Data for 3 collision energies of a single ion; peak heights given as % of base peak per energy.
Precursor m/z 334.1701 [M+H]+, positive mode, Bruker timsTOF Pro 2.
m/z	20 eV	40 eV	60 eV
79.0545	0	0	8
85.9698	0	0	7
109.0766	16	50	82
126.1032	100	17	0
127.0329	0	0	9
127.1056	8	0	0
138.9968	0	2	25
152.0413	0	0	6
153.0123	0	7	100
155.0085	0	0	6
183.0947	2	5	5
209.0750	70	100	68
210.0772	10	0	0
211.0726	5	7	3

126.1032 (C6H12N3+) rules the low-energy spectrum, and 153.0123 (C6H5N2OS+) rules the high-energy one.
1. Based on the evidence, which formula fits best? C16H23N5OS
2. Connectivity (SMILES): CCC1CCc2nc(NC(=O)NCCc3ccn(C)n3)sc2C1
3. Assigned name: 3-(6-ethyl-4,5,6,7-tetrahydro-1,3-benzothiazol-2-yl)-1-[2-(1-methyl-1H-pyrazol-3-yl)ethyl]urea
